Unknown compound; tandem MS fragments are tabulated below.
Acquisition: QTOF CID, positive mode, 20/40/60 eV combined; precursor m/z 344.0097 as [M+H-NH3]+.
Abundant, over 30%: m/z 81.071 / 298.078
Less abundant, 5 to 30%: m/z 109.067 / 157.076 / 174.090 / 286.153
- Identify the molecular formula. C14H15BrF2N2O2
- Report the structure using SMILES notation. NC(=O)C1CCCCC1NC(=O)c1cc(F)c(F)cc1Br
